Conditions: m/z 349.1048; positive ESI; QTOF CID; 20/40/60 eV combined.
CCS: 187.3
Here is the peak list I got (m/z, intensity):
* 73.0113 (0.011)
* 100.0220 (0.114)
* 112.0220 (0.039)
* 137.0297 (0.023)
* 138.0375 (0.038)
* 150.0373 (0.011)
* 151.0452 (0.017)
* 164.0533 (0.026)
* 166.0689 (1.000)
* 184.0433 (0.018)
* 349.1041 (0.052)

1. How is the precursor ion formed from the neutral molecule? [M+H]+
2. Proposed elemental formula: C17H20N2O2S2
3. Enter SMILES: Cc1csc(C2(NC(=O)c3ccc(S(C)=O)cc3)CCCC2)n1
